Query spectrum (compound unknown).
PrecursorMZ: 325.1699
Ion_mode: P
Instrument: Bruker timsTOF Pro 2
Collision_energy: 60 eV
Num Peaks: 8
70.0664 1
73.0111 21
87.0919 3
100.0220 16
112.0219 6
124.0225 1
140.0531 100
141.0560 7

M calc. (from [M+H]+): 325.1699 - 1.0073 = 324.1626 Da
Mass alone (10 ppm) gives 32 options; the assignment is C15H24N4O2S, error +1.9 ppm, RDBE 6.
Main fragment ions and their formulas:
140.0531 C7H10NS+, loss of C8H15N3O2
100.0220 C4H6NS+, loss of C11H19N3O2
Verdict: CC(=O)N1CCN(C(=O)CNC(C)(C)c2ncc(C)s2)CC1 (formula C15H24N4O2S).
